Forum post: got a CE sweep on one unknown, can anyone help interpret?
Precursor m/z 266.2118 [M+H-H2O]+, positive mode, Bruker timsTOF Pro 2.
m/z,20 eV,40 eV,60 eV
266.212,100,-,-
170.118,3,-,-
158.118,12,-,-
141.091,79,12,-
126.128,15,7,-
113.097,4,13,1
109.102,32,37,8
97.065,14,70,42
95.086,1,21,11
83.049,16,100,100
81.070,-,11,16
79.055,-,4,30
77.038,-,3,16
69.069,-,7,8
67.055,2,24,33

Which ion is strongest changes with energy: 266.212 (C16H28NO2+) at the low end, 83.049 (C5H7O+) at the high end.
Q: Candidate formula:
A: C16H29NO3
Q: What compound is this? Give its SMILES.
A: CC(C(=O)NCC1(C)CCCCC1O)C1CCOCC1
